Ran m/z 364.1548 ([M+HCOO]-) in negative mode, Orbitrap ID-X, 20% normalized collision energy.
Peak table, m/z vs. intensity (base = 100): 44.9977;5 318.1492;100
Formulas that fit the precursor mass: C13H25N3O4S (+0.1 ppm), C16H22ClN5 (+0.7 ppm), C13H23ClFN5O (-2.9 ppm), C15H26ClNO4 (+4.9 ppm); 15 CHNOPSFCl formulas within 5 ppm
Chemical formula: C13H25N3O4S
Peak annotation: 318.1492 C13H24N3O4S-
Which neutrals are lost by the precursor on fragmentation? CH2O2 (formic acid from the adduct) to 318.1492
Structure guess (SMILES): NS(=O)(=O)N1CCC(C(=O)NC2CCC(CO)CC2)CC1
